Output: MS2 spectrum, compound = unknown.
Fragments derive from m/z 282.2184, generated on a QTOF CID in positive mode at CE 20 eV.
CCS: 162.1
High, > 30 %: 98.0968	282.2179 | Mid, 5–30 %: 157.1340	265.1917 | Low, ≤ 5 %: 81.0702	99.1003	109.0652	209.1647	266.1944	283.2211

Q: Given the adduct [M+H]+, what is the neutral mass? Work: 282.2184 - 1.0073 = 281.2111 Da.
Exam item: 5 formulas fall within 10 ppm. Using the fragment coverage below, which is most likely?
C8H27N9S +0.4 ppm, 90%
C15H27N3O2 +2.8 ppm, 93%
C8H24FN9O +8.3 ppm, 91%
Tied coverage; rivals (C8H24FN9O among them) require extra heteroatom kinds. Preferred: C15H27N3O2, +2.8 ppm, RDBE 4.
Annotated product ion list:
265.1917 C15H25N2O2+, loss of ammonia (H3N)
157.1340 C8H17N2O+, loss of C7H11NO
98.0968 C6H12N+, loss of C9H16N2O2
These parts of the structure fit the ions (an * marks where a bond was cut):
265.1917 *C1(C(=O)N2CCCN(C(=O)CC)CC2)CCCCC1
157.1340 *N1CCCN(C(=O)CC)CC1
98.0968 *C1(N)CCCCC1
Structure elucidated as C(=O)(CC)N1CCCN(C(=O)C2(N)CCCCC2)CC1; its formula is C15H27N3O2.
